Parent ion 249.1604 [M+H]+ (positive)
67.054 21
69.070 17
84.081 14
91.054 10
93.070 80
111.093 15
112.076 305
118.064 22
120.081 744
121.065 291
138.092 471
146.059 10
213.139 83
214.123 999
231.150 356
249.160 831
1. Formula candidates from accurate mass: C7H20N8S (-0.2 ppm), C14H20N2O2 (+2.6 ppm), C13H25ClO2 (-4.8 ppm), C9H21ClN6 (+6.0 ppm); 7 CHNOPSFCl formulas within 10 ppm
2. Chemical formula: C14H20N2O2
3. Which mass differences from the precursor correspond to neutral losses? H2O (water) to 231.150; H4O2 (two waters) to 213.139
4. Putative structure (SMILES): NC1CCC(C(=O)NCc2ccccc2CO)C1
5. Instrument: Bruker timsTOF Pro 2
6. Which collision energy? 20 eV
7. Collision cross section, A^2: 161.0
